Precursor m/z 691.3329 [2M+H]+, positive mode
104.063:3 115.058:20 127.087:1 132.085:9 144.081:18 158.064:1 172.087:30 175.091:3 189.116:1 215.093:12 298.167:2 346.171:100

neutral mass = 345.1623
formula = C17H23N5OS
fragments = 346.171 C17H24N5OS+; 215.093 C11H11N4O+; 175.091 C7H15N2OS+; 172.087 C10H10N3+; 132.085 C6H14NS+; 115.058 C6H11S+
smiles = CSC1(CNC(=O)NC(C)c2ccc(-n3ccnn3)cc2)CCC1
instrument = Bruker timsTOF Pro 2
collision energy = stepped 20/40/60 eV
ccs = 263.5
